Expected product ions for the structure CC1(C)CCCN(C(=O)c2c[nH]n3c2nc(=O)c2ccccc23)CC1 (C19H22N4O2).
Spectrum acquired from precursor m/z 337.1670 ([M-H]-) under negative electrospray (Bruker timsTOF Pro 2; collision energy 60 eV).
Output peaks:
```
66.000, Intensität 9
90.010, Intensität 42
139.032, Intensität 4
183.043, Intensität 100
184.053, Intensität 16 = C10H6N3O-
210.031, Intensität 86 = C11H4N3O2-
211.041, Intensität 4
239.059, Intensität 6 = C12H7N4O2-
337.164, Intensität 2 = C19H21N4O2-
```
